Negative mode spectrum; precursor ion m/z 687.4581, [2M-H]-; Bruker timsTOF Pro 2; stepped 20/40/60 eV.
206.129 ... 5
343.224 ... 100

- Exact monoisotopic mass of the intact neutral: 344.2325
- Empirical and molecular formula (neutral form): C18H28N6O
- Note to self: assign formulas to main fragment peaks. 343.224 C18H27N6O-, 206.129 C11H16N3O-
- Structure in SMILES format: CC(C)Cn1ncc(C(=O)NCc2n[nH]c(C(C)(C)C)n2)c1C1CC1
